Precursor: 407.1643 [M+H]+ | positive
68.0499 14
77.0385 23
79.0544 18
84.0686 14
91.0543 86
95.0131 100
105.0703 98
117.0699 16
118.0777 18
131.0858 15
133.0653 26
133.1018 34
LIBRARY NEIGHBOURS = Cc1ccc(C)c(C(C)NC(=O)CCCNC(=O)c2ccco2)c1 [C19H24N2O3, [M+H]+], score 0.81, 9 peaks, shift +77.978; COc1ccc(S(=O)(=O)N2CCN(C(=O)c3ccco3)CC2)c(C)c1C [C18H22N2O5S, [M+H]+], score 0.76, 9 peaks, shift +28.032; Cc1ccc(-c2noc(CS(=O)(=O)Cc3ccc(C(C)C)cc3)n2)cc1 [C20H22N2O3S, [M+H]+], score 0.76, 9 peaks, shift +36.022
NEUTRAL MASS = 406.1562
FORMULA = C20H26N2O5S
PRECURSOR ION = C20H27N2O5S+
FRAGMENTS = 133.1018 C10H13+, 131.0858 C10H11+, 118.0777 C9H10+, 117.0699 C9H9+, 95.0131 C5H3O2+, 91.0543 C7H7+, 79.0544 C6H7+, 77.0385 C6H5+
DIAGNOSTIC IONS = 77.0385 = phenyl
GROUPS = amide, methoxy, sulfonamide, benzene ring, piperazine, furan
SMILES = COc1ccc(S(=O)(=O)N2CCN(C(=O)c3ccco3)CC2)cc1C(C)(C)C
INSTRUMENT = Bruker timsTOF Pro 2
COLLISION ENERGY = 60 eV
CCS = 198.0
